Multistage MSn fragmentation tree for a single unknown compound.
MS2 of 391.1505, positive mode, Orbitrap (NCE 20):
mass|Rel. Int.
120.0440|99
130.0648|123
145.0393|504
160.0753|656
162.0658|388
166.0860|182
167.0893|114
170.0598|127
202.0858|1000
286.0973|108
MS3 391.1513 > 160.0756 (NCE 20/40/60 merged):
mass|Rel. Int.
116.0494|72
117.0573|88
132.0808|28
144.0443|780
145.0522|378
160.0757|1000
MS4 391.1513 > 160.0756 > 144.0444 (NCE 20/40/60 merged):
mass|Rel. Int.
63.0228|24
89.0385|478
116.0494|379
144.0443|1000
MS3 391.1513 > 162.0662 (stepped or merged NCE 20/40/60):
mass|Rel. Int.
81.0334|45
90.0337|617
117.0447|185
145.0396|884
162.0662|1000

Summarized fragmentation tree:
C20H19N6O3+ -(C10H9N5O2)-> C10H10NO+ -(CH4)-> C9H6NO+
Q: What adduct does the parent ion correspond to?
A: [M+H]+
Q: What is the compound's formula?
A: C20H18N6O3
Q: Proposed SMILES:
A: COC(=O)C(Cc1c[nH]c2ccccc12)NC(=O)c1ccccc1-n1cnnn1
